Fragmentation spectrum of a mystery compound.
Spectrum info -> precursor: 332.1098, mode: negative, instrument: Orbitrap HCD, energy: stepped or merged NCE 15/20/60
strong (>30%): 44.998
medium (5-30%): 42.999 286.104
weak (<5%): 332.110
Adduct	[M+HCOO]-
Formula	C18H14BNO2
Smiles	OB(O)c1ccc(-n2c3ccccc3c3ccccc32)cc1
